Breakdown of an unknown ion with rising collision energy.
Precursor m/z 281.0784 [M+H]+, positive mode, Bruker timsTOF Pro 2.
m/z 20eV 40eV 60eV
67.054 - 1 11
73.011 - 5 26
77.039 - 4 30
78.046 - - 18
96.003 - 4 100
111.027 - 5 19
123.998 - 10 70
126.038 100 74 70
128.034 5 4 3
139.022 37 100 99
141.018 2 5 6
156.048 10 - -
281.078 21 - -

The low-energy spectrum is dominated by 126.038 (C6H8NS+), the high-energy spectrum by 96.003 (C5H4S+).
{"fragments": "139.022 C7H7OS+, 126.038 C6H8NS+, 123.998 C6H4OS+, 111.027 C6H7S+, 96.003 C5H4S+", "formula": "C13H16N2OS2", "smiles": "CCc1ccc(C(=O)NCCc2nc(C)cs2)s1", "name": "5-ethyl-N-[2-(4-methyl-1,3-thiazol-2-yl)ethyl]thiophene-2-carboxamide"}
